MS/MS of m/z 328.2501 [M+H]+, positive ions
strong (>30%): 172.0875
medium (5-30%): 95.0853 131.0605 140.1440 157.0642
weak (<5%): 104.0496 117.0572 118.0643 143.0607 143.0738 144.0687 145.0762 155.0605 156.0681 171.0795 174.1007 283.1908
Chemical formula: C19H29N5
Any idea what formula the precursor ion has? C19H30N5+
SMILES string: CN(C)C1(CNCc2cn(C)nc2-c2ccncc2)CCCCC1
Compound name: N,N-dimethyl-1-[({[1-methyl-3-(pyridin-4-yl)-1H-pyrazol-4-yl]methyl}amino)methyl]cyclohexan-1-amine
Instrument: Bruker timsTOF Pro 2
Which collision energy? 40 eV
CCS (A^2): 177.3
